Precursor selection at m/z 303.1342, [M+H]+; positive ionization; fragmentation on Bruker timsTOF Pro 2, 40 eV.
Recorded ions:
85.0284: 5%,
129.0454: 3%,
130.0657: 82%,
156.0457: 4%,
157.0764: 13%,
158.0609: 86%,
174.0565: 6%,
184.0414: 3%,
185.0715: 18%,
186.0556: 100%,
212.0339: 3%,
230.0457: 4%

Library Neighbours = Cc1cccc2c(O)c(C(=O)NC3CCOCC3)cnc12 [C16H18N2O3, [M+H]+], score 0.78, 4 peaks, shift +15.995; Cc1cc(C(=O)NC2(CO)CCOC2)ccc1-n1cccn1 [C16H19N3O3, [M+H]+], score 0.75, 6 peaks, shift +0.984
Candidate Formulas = C16H18N2O4 (+0.9 ppm), C17H19FN2S (+5.4 ppm), C8H23ClN6O2S (-7.4 ppm), C9H23N2O7P (+8.7 ppm); 41 CHNOPSFCl formulas within 10 ppm
Formula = C16H18N2O4
Precursor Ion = C16H19N2O4+
Groups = carboxylic acid, lactam, benzene ring
Smiles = CC(C)CN1C(=O)c2ccccc2N2C(=O)CCC12C(=O)O
